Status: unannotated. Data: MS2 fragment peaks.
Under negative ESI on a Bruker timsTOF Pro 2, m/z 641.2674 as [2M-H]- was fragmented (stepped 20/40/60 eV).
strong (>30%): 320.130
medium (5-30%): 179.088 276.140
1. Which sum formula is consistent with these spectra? C17H20FNO4
2. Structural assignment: O=C(O)C1CCN(C(=O)C2(c3cccc(F)c3)CCOCC2)C1
